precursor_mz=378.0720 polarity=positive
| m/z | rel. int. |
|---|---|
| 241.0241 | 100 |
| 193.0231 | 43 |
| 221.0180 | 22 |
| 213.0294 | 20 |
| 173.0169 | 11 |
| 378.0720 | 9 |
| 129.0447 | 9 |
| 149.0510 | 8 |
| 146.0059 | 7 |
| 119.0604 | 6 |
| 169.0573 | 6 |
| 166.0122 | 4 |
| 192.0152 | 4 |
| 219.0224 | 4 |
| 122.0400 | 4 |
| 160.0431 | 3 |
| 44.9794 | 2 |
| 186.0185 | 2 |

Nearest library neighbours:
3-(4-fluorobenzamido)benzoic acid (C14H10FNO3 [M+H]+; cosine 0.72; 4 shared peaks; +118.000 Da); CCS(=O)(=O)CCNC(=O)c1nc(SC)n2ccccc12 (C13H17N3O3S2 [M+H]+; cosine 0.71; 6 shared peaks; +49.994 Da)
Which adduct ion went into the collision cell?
[M+H]+
Neutral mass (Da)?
377.0646
Possible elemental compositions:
C17H13F2N3O3S (+0.4 ppm), C12H25ClNO4PS2 (-1.0 ppm), C12H17ClFN7S2 (-3.2 ppm); 77 CHNOPSFCl formulas within 5 ppm
Which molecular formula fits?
C17H13F2N3O3S
What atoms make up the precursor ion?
C17H14F2N3O3S+
Identify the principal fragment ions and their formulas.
241.0241 C10H7F2N2OS+, 221.0180 C10H6FN2OS+, 193.0231 C9H6FN2S+, 192.0152 C9H5FN2S+, 173.0169 C9H5N2S+, 146.0059 C8H4NS+
Annotated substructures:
amide, benzene ring, pyridine, thiophene
Structure, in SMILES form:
O=C(Nc1ccc2c(c1)OCO2)c1sc2nc(C(F)F)cc(C)c2c1N
Which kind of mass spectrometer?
Orbitrap ID-X, MSn scans merged into one pseudo-MS2
Collision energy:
NCE 20/30/40/60 merged
